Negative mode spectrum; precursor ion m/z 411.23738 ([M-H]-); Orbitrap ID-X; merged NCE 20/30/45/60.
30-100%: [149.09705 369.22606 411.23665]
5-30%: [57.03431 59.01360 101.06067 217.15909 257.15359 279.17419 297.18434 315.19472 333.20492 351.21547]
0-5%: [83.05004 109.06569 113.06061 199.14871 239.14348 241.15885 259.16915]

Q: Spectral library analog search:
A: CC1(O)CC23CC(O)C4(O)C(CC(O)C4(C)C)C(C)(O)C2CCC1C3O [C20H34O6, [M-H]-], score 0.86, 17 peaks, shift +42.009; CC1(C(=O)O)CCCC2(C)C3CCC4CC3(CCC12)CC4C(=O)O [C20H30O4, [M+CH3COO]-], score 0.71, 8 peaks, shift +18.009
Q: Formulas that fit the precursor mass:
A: C22H36O7 (-3.5 ppm), C18H41ClN4S2 (-3.5 ppm), C18H33ClN8O (-4.7 ppm); 30 CHNOPSFCl formulas within 5 ppm
Q: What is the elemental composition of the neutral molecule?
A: C22H36O7
Q: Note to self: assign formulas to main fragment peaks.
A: 369.22606 C20H33O6-; 351.21547 C20H31O5-; 297.18434 C20H25O2-; 149.09705 C10H13O-; 57.03431 C3H5O-
Q: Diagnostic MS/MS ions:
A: 59.01360 = acetate or sugar cross-ring ion
Q: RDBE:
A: 5
Q: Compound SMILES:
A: CC(=O)OC1C2CCC3C(C)(O)C4CC(O)C(C)(C)C4(O)C(O)CC13CC2(C)O
Q: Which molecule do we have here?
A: Grayanotoxin i
